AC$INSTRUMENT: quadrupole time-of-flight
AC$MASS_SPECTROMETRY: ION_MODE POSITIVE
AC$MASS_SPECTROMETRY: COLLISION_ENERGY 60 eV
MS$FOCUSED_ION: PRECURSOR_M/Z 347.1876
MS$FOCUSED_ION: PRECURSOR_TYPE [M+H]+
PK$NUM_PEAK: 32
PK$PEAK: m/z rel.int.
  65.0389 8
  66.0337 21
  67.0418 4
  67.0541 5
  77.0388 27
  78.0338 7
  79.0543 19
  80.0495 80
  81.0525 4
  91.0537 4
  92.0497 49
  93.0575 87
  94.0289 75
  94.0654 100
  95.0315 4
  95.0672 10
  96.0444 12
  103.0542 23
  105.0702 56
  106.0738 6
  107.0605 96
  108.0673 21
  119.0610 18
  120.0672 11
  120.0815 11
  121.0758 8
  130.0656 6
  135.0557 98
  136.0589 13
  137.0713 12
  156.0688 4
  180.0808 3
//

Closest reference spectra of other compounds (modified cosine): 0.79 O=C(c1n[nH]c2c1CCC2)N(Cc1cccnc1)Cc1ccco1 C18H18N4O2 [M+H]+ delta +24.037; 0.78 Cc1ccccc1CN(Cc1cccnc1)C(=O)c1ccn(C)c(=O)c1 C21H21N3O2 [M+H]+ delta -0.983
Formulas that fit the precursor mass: C21H22N4O (+2.8 ppm), C13H23F5N4O (+3.2 ppm), C17H28ClFN2O2 (-5.8 ppm), C18H28F2O2S (+7.3 ppm), C10H28ClFN8S (-7.8 ppm); 43 CHNOPSFCl formulas within 10 ppm
Assigned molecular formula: C21H22N4O
What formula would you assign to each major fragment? 135.0557 C7H7N2O+, 107.0605 C6H7N2+, 94.0654 C6H8N+
Candidate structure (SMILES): Cc1ncc(C(=O)N(CCc2ccccc2)Cc2cccnc2)c(C)n1
